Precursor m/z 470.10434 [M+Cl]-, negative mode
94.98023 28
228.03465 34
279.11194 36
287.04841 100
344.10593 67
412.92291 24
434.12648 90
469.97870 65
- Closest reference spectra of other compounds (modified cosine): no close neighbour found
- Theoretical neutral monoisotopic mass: 435.1350
- Formula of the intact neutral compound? C24H22ClN3O3
- Exercise: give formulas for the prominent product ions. 434.12648 C24H21ClN3O3-
- SMILES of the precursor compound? c1cc(NC(=O)c2ccc(C)cc2)ccc1C(=O)NCCNC(=O)c1ccccc1Cl
- Instrument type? Orbitrap ID-X
- Energy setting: NCE 20/30/60 merged
